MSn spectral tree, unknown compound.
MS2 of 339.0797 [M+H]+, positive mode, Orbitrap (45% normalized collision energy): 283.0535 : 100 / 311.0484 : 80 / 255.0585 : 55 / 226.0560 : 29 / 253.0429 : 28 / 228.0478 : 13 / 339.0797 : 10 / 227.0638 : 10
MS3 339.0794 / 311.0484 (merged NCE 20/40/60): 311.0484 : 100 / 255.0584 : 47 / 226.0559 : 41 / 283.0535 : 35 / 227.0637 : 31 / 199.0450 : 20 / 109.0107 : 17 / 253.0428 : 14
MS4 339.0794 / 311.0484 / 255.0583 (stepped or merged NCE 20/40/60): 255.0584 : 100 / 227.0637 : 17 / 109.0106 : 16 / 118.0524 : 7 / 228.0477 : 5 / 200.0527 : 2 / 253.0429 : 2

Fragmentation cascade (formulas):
C18H15N2O3S+, minus C2H4 gives C16H11N2O3S+, minus C2O2 gives C14H11N2OS+
Which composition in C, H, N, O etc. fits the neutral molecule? C18H14N2O3S. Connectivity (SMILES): O=C(Nc1ccc(-c2nc3ccccc3s2)cc1)C1=COCCO1.
